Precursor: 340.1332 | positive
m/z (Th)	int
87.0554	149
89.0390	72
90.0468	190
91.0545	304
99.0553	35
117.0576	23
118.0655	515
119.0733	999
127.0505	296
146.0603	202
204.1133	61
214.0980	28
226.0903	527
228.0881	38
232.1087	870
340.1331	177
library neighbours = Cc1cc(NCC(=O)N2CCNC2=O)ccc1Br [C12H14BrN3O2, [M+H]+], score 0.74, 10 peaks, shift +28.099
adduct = [M+H]+
formula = C15H21N3O4S
fragments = 232.1087 C12H14N3O2+, 226.0903 C11H16NO2S+, 119.0733 C8H9N+, 118.0655 C8H8N+, 91.0545 C7H7+
diagnostic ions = 91.0545 = benzyl/tropylium
smiles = CC(C)S(=O)(=O)Cc1cccc(NCC(=O)N2CCNC2=O)c1
instrument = Bruker timsTOF Pro 2
collision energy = stepped 20/40/60 eV
ccs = 171.6
